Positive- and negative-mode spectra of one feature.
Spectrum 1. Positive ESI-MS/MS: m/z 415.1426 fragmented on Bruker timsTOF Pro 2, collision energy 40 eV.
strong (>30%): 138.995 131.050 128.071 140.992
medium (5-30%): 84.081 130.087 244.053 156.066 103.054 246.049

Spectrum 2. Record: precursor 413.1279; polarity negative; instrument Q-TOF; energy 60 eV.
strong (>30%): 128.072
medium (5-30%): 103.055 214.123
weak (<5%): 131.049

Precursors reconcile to 414.1353 from 415.1426 as [M+H]+; 414.1352 from 413.1279 as [M-H]-.
Question: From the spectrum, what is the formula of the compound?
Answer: C22H23ClN2O4
Question: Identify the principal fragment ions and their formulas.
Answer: from the [M-H]- precursor, 214.123 C14H16NO-; 128.072 C6H10NO2-; 103.055 C8H7-
Question: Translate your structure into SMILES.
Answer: N(C(=O)c1ccccc1Cl)C(CC(=O)N1CCCC(C(=O)O)C1)c1ccccc1
